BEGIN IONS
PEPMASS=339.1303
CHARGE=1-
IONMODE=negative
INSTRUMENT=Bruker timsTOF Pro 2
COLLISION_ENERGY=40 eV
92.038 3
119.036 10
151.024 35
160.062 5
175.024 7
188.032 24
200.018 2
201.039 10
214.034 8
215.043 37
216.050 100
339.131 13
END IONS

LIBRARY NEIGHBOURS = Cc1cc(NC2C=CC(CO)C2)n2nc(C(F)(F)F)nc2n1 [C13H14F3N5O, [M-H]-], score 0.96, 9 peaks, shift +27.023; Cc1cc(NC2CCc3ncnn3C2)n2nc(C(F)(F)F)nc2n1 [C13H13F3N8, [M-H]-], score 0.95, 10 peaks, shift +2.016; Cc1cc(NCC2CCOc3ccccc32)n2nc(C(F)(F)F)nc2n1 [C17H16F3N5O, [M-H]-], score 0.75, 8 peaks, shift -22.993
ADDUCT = [M-H]-
FORMULA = C13H15F3N8
FRAGMENTS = 216.050 C7H5F3N5-; 214.034 C7H3F3N5-; 201.039 C7H4F3N4-; 160.062 C7H6N5-
RDBE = 9
SMILES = Cc1cc(NCCCc2ncnn2C)n2nc(C(F)(F)F)nc2n1
